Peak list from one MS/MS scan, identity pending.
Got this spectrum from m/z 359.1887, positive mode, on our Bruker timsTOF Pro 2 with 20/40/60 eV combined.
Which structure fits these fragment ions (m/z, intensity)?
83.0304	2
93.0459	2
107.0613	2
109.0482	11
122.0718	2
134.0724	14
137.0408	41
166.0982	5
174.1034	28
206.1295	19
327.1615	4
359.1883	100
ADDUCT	[M+H]+
NEUTRAL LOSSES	CH4O (methanol) to 327.1615
FORMULA	C19H23FN4O2
SMILES	COC1CC(CNC(=O)c2cccc(C)c2F)N(c2cc(C)ncn2)C1
